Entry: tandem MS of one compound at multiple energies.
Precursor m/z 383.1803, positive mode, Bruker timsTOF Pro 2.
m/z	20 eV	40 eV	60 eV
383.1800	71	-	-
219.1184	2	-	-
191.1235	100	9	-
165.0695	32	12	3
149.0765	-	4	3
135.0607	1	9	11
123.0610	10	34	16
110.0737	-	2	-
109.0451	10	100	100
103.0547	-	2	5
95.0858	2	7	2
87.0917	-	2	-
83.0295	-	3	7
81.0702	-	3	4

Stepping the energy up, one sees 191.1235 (C13H16F+) lose its lead to 109.0451 (C7H6F+).
{"adduct": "[M+H]+", "fragments": "191.1235 C13H16F+; 165.0695 C5H13N2O2S+; 135.0607 C9H8F+; 123.0610 C8H8F+; 109.0451 C7H6F+", "formula": "C19H27FN2O3S", "smiles": "CS(=O)(=O)NC1CCN(C(=O)C2(Cc3cccc(F)c3)CCCCC2)C1", "name": "N-(1-{1-[(3-fluorophenyl)methyl]cyclohexanecarbonyl}pyrrolidin-3-yl)methanesulfonamide"}
